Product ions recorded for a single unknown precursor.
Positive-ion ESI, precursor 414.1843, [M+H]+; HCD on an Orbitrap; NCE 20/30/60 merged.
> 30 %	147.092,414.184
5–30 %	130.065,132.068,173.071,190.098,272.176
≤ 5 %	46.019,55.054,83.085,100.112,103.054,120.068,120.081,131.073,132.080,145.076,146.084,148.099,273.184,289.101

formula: C22H27N3O3S
smiles: O=C(Nc1ccc2c(c1)CCCN2S(=O)(=O)c1ccccc1)NC1CCCCC1
